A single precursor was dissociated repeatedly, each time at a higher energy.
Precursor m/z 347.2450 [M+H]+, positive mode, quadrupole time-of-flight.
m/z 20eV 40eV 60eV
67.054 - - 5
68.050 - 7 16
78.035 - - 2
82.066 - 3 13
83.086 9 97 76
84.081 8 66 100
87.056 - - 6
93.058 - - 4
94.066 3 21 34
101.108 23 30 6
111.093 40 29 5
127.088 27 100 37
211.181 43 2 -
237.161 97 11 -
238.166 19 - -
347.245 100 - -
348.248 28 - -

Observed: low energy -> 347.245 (C19H31N4O2+) base peak; high energy -> 84.081 (C5H10N+) base peak.
fragments	237.161 C13H21N2O2+, 211.181 C12H23N2O+, 127.088 C6H11N2O+, 111.093 C6H11N2+, 101.108 C5H13N2+, 94.066 C6H8N+, 84.081 C5H10N+, 83.086 C6H11+
formula	C19H30N4O2
smiles	O=C(NCCn1cccc1)NC1CCN(C(=O)C2CCCCC2)CC1
